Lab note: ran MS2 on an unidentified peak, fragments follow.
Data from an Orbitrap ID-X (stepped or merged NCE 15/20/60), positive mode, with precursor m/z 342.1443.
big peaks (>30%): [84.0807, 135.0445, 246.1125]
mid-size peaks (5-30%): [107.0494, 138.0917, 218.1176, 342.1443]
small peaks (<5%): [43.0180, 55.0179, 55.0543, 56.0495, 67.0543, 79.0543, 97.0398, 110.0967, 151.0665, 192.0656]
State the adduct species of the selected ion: [M+H]+
Which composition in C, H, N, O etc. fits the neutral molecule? C18H19N3O4
Can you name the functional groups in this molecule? amide, benzene ring, piperidine
Compound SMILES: O=C(C1COc2ccccc2O1)N1CCCC(Oc2cnccn2)C1
